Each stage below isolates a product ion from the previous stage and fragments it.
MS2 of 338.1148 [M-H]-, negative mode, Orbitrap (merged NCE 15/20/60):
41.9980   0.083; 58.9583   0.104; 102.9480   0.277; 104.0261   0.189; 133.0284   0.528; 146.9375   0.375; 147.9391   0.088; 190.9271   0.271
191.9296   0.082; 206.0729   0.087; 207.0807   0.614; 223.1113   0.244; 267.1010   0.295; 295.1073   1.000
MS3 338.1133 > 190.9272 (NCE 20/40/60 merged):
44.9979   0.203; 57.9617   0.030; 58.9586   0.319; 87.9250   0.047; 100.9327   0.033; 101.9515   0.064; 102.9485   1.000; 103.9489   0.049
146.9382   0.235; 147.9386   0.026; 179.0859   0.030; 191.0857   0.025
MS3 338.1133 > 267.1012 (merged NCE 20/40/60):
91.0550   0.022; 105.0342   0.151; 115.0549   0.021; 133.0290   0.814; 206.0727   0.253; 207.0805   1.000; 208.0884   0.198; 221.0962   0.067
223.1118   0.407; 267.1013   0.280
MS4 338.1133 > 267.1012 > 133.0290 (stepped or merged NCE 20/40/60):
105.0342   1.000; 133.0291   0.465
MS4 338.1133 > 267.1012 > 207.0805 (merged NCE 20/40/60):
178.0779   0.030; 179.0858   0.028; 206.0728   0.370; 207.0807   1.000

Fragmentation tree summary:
C18H16N3O4- -(C3H3O2)-> C15H13N3O2- -(C7H8N3)-> C8H5O2-
Question: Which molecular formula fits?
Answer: C18H17N3O4
Question: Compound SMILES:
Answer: COc1ccc(C(CC2OC(=O)c3ccccc32)=NNC(N)=O)cc1
